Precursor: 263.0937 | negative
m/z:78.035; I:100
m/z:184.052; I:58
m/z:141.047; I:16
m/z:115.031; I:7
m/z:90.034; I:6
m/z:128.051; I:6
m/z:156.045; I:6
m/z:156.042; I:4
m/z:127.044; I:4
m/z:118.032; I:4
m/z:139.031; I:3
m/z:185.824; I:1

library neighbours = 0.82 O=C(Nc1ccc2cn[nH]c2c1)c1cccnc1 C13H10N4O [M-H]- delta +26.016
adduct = [M-H]-
formula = C15H12N4O
fragments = 184.052 C10H6N3O-; 141.047 C9H5N2-; 78.035 C5H4N-
groups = amide; benzene ring; pyridine; pyrazole
smiles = c1(NC(=O)c2ccncc2)ccc(-c2cc[nH]n2)cc1
instrument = Bruker timsTOF Pro 2
collision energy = 60 eV
ccs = 162.9
